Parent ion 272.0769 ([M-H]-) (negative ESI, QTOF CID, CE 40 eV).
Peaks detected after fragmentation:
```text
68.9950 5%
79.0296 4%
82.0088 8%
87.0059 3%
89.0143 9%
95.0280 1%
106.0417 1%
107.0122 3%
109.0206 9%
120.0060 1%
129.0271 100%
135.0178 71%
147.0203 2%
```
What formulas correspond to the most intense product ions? 135.0178 C4H2F3N2-, 129.0271 C5H3F2N2-, 109.0206 C5H2FN2-, 89.0143 C5HN2-, 68.9950 CF3-
Formula: C10H10F3N5O
Substructures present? amide, pyrazole, trifluoromethyl
Report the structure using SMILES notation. Cn1cc(NC(=O)Cn2ccc(C(F)(F)F)n2)cn1
Which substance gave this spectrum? N-(1-methyl-1H-pyrazol-4-yl)-2-[3-(trifluoromethyl)-1H-pyrazol-1-yl]acetamide
